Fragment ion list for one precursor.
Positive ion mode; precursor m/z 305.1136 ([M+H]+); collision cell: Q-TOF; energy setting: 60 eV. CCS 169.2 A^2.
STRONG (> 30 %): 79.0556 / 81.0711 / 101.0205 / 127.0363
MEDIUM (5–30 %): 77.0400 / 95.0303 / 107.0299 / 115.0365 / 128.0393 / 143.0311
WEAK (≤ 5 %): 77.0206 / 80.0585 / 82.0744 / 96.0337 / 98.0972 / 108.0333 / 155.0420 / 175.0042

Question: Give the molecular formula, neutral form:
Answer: C13H18F2N2O2S
Question: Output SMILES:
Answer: Cc1cc(F)c(S(=O)(=O)NC2CCC(N)CC2)cc1F
